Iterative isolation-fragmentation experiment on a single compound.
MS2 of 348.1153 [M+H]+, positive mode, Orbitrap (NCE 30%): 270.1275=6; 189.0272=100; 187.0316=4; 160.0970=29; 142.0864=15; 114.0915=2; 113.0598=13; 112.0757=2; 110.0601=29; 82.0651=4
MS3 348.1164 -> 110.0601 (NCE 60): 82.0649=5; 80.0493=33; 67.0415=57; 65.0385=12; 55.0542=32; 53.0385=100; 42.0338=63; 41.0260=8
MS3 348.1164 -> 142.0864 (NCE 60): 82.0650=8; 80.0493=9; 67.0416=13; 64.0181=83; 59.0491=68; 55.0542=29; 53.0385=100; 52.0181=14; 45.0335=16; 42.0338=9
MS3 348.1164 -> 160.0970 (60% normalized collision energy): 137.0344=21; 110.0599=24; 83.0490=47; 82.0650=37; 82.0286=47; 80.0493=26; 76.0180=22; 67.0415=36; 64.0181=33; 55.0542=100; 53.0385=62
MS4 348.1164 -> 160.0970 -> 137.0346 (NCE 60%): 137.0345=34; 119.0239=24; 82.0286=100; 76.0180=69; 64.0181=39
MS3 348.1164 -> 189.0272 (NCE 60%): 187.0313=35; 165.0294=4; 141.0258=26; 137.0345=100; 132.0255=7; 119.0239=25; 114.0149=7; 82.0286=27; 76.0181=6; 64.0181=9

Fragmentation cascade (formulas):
C14H17F3N3O4+ -(C8H9F3N2O3)-> C6H8NO+
C14H17F3N3O4+ -(C7H5F3N2O2)-> C7H12NO2+
C14H17F3N3O4+ -(C7H3F3N2O)-> C7H14NO3+
C14H17F3N3O4+ -(C7H13NO3)-> C7H4F3N2O+
{"formula": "C14H16F3N3O4", "smiles": "COCC1(C(=O)O)CCN(C(=O)Nc2ccc(C(F)(F)F)nc2)C1"}
